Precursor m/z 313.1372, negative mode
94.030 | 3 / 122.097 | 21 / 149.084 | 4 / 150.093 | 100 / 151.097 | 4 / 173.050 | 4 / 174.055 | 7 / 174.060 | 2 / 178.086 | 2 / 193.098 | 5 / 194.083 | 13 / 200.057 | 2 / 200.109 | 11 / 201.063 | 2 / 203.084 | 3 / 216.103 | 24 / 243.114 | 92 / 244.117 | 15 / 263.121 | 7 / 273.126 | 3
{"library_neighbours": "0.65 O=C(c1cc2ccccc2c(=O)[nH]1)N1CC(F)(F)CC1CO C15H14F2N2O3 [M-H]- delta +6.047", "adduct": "[M-H]-", "formula": "C15H20F2N2O3", "smiles": "c1(CC(C)C)cc(C(=O)N2CC(F)(F)CC2CO)cc(O)n1", "instrument": "Bruker timsTOF Pro 2", "collision_energy": "40 eV", "ccs": "177.1"}
